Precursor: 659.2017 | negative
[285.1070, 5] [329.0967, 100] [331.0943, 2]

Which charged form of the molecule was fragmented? [2M-H]-. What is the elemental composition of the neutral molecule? C17H18N2O3S. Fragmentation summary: 329.0967 C17H17N2O3S-; 285.1070 C16H17N2OS-. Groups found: carboxylic acid, amide, benzene ring, thiazole. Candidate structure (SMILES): O=C(O)c1csc(CCNC(=O)C2CCc3ccccc3C2)n1. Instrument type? Bruker timsTOF Pro 2. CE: 20 eV. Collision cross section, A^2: 247.9.
